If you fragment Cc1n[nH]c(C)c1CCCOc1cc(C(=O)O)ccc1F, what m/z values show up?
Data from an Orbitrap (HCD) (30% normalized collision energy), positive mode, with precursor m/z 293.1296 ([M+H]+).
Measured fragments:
big peaks, >30%: [109.076 [C6H9N2+] / 139.019 [C7H4FO2+] / 275.119 [C15H16FN2O2+]]
mid-size peaks, 5-30%: [110.084 [C6H10N2+] / 137.107 [C8H13N2+] / 293.130 [C15H18FN2O3+]]
small peaks, <5%: [135.092 [C8H11N2+]]
